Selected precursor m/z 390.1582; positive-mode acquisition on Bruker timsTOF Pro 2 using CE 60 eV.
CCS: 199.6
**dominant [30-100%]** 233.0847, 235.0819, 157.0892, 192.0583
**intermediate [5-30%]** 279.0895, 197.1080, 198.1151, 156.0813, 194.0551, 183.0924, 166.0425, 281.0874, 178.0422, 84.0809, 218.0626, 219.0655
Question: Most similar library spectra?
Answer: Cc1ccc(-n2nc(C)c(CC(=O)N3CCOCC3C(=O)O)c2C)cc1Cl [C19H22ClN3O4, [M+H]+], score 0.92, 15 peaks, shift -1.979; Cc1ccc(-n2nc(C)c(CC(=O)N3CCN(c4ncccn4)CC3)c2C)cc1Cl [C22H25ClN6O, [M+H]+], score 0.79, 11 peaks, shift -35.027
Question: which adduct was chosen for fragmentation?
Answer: [M+H]+
Question: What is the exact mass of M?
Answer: 389.1506
Question: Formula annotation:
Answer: C20H24ClN3O3
Question: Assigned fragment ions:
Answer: 233.0847 C13H14ClN2+, 198.1151 C13H14N2+, 197.1080 C13H13N2+, 183.0924 C12H11N2+, 84.0809 C5H10N+
Question: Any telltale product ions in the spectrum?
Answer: 84.0809 = tetrahydropyridinium (piperidine type)
Question: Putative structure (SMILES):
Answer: Cc1ccc(-n2nc(C)c(CC(=O)N3CCCCC3C(=O)O)c2C)cc1Cl
